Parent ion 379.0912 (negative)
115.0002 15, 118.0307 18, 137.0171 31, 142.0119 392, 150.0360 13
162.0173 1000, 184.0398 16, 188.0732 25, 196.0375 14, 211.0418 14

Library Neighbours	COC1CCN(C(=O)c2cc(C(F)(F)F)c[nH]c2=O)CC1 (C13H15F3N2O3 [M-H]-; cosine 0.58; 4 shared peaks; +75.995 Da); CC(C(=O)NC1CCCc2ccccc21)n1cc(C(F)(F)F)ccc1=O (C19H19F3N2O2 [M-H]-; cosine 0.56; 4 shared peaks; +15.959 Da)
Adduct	[M-H]-
Candidate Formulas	C18H15F3N2O4 (+0.2 ppm), C14H22F5O2PS (-3.6 ppm), C11H20F3N2O7P (+6.5 ppm), C15H19ClF2N2O5 (+9.0 ppm); 166 CHNOPSFCl formulas within 10 ppm
Formula	C18H15F3N2O4
Fragments	162.0173 C6H3F3NO-
Rdbe	11
Smiles	O=C(O)C1CCCN1C(=O)c1ccc(Oc2ccc(C(F)(F)F)cn2)cc1
Instrument	Bruker timsTOF Pro 2
Collision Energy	60 eV
Ccs	189.9
